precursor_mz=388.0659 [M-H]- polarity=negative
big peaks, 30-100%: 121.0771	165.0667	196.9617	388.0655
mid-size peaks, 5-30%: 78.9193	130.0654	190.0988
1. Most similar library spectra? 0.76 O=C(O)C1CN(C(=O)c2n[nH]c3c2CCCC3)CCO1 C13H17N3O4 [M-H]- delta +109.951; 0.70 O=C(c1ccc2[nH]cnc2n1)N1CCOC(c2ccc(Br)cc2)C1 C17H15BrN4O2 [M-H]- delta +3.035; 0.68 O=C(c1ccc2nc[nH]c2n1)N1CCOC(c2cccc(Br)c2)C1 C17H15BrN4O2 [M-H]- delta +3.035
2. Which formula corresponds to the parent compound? C18H20BrN3O2
3. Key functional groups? amide; benzene ring; morpholine; pyrazole; aryl bromide
4. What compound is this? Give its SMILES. O=C(c1[nH]nc2c1CCCC2)N1CCOC(c2cccc(Br)c2)C1
5. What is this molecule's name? 3-[2-(3-bromophenyl)morpholine-4-carbonyl]-4,5,6,7-tetrahydro-2H-indazole
6. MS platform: Bruker timsTOF Pro 2
7. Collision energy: 20/40/60 eV combined
8. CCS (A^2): 200.3
